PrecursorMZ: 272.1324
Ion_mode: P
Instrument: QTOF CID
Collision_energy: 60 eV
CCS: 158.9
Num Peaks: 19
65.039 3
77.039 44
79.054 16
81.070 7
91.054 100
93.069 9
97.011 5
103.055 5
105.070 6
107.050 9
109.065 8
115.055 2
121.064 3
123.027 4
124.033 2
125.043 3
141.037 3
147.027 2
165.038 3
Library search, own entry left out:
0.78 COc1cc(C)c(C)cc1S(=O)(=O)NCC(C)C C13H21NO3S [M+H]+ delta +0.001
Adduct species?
[M+H]+
Neutral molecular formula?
C13H21NO3S
Inferred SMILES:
CCCOc1cc(C)c(C)cc1S(=O)(=O)N(C)C
Compound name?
N,N,4,5-tetramethyl-2-propoxybenzene-1-sulfonamide
